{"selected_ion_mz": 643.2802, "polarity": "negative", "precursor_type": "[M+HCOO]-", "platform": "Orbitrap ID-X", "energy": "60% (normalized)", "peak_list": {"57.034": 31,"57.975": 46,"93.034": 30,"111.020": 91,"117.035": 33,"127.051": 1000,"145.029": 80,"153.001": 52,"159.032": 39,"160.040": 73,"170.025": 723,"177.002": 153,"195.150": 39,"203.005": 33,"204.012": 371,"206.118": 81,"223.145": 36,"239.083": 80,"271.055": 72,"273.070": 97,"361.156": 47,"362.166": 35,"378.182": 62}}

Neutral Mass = 598.2825
Precursor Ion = C32H43N4O8S-
Fragments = 273.070 C14H13N2O2S-, 206.118 C12H16NO2-, 204.012 C10H6NO2S-, 195.150 C11H19N2O-, 127.051 C5H7N2O2-
Formula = C31H42N4O6S
Groups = amide, ketone, phenol, carbamate, benzene ring, pyrrolidine, thiazole
Smiles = CC(C(=O)NC(C(=O)N1CCCC1c1nc(C(=O)c2cccc(O)c2)cs1)C1CCCCC1)N(C)C(=O)OC(C)(C)C
Name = cIAP1 ligand 1
